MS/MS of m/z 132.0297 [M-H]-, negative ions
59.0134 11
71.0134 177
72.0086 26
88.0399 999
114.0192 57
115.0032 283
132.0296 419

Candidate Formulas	C4H7NO4 (-4.0 ppm)
Formula	C4H7NO4
Fragments	115.0032 C4H3O4-; 114.0192 C4H4NO3-; 88.0399 C3H6NO2-; 71.0134 C3H3O2-
Class	Carboxylic acids and derivatives / Amino acids, peptides, and analogues
Np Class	Amino acids and Peptides > Small peptides
Groups	carboxylic acid; primary amine
Smiles	NC(CC(=O)O)C(=O)O
Instrument	Orbitrap ID-X
Collision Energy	merged NCE 20/30/60
